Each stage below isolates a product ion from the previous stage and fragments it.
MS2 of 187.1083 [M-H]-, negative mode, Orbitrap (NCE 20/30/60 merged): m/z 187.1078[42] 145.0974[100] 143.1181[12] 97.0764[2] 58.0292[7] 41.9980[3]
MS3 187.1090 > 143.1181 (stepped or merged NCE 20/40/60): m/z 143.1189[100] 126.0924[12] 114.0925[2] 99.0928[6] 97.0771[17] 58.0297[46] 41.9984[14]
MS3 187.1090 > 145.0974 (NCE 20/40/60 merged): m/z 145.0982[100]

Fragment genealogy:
C8H15N2O3- -(CO2)-> C7H15N2O-
C8H15N2O3- -(C2H2O)-> C6H13N2O2-
FORMULA	C8H16N2O3
SMILES	CC(=O)NC(CCCCN)C(=O)O
